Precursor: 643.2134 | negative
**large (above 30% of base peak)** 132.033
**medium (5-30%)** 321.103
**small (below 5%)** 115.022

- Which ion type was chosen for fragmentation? [2M-H]-
- Predicted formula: C14H18N4O3S
- SMILES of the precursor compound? CCOC(=O)CCC(C)Sc1nnnn1-c1ccc(O)cc1
- Instrument: Bruker timsTOF Pro 2
- Energy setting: 40 eV
- Collision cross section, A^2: 249.9
